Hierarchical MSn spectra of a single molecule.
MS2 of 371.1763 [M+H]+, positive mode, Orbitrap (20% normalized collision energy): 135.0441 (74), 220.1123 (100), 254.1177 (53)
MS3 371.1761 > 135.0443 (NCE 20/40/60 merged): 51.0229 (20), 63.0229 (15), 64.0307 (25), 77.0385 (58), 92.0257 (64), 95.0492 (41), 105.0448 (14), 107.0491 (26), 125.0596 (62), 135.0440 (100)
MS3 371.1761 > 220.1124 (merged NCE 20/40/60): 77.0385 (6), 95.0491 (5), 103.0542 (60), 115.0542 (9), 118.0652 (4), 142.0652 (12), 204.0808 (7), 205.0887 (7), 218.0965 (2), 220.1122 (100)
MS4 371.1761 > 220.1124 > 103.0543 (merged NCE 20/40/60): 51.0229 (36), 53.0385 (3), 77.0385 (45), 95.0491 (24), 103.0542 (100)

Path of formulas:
C24H23N2O2+ -(C16H16N2)-> C8H7O2+
C24H23N2O2+ -(C8H9NO2)-> C16H14N+ -(C8H7N)-> C8H7+
{"formula": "C24H22N2O2", "smiles": "COc1cccc(C(=O)NCC(c2ccccc2)c2c[nH]c3ccccc23)c1", "name": "N-[2-(1H-indol-3-yl)-2-phenylethyl]-3-methoxybenzamide"}
